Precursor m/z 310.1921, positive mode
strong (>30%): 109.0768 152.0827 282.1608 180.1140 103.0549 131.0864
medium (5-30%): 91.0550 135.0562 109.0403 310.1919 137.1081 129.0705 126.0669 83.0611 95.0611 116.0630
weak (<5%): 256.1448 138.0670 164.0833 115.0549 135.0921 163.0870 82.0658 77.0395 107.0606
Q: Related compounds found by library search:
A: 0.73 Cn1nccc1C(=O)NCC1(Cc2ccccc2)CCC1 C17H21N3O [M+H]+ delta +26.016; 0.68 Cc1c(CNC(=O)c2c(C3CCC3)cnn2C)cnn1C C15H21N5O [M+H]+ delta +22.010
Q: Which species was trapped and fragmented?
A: [M+H]+
Q: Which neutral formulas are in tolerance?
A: C11H25ClFN7 (+1.4 ppm), C19H23N3O (+2.3 ppm), C9H21F2N9O (+3.6 ppm), C18H28ClNO (-3.6 ppm), C14H29FNO3P (-6.7 ppm); 16 CHNOPSFCl formulas within 10 ppm
Q: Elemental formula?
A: C19H23N3O
Q: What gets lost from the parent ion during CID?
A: C2H4 (ethylene) to 282.1608
Q: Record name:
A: 4-cyclobutyl-1-methyl-N-[(1-phenylcyclopropyl)methyl]-1H-pyrazole-5-carboxamide
Q: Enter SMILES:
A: C1(CNC(=O)c2c(C3CCC3)cnn2C)(c2ccccc2)CC1
Q: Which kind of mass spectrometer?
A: Bruker timsTOF Pro 2
Q: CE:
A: 40 eV
Q: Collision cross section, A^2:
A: 176.5
